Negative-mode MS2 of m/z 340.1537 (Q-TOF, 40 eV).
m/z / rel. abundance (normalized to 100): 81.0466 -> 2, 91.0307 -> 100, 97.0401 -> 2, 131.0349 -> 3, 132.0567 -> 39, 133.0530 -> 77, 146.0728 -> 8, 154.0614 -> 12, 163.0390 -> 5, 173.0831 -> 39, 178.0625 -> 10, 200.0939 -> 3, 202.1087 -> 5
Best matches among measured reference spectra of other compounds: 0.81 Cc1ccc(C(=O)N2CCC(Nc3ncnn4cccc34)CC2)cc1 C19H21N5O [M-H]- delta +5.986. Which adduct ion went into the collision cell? [M-H]-. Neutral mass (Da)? 341.1600. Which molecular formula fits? C16H19N7O2. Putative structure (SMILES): Cn1c(N2CCC(Nc3ncnn4cccc34)C2)cc(=O)n(C)c1=O.
